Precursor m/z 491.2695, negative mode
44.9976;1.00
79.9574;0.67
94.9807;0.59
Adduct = [M+HCOO]-
Candidate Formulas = C24H38N4O2S (-0.6 ppm), C23H42O6S (+2.4 ppm), C20H40F2O8 (+4.9 ppm); 45 CHNOPSFCl formulas within 5 ppm
Formula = C24H38N4O2S
Fragments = 79.9574 O3S-
Groups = amide, tertiary amine, piperidine, piperazine, thiophene
Smiles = CCN1CCN(CCNC(=O)C2CCc3sc(C(=O)N4CCC(C)CC4)cc3C2)CC1
Instrument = Orbitrap ID-X, MSn scans merged into one pseudo-MS2
Collision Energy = NCE 15/20/40/60 merged
